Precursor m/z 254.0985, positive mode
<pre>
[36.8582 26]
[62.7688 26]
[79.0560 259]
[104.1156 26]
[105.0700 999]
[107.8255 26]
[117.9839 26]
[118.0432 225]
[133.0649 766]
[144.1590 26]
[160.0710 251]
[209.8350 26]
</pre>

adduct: [M+H-NH3]+
formula: C13H16F2N2O2
fragments: 133.0649 C9H9O+, 105.0700 C8H9+
smiles: NCC(F)(F)CNC(=O)C1CCOc2ccccc21
name: N-(3-amino-2,2-difluoropropyl)-3,4-dihydro-2H-1-benzopyran-4-carboxamide
instrument: Bruker timsTOF Pro 2
collision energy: 40 eV
ccs: 151.1
